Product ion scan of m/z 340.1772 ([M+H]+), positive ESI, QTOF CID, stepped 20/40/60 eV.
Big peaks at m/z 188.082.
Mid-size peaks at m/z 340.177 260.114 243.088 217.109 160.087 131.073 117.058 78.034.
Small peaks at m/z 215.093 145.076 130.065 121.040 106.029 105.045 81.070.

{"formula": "C18H21N5O2", "groups": "urea; pyridine", "smiles": "CC1(c2nnc(-c3ccccn3)o2)CN(C(=O)NC2CC=CCC2)C1"}
